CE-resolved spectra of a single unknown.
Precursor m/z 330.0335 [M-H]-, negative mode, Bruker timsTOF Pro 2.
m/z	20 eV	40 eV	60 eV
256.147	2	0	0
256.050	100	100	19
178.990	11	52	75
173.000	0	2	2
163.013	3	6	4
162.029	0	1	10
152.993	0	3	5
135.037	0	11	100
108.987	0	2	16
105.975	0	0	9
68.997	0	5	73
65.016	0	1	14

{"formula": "C13H9F4N3OS", "smiles": "c1(SCC(=O)Nc2cccc(F)c2)nccc(C(F)(F)F)n1"}
